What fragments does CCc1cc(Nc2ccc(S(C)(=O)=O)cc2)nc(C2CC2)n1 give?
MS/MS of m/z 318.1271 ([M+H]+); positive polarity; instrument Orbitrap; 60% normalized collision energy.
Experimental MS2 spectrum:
53.0383 (2), 68.0490 (5), 91.0538 (3), 117.0569 (3, C8H7N+), 117.0694 (3), 128.0617 (6), 161.0418 (9), 172.0992 (7), 198.1022 (3, C12H12N3+), 202.0685 (3), 210.1024 (2, C13H12N3+), 224.1185 (7, C14H14N3+), 238.1340 (21, C15H16N3+), 239.1416 (100, C15H17N3+), 251.0848 (3), 271.1318 (20), 318.1272 (6, C16H20N3O2S+)
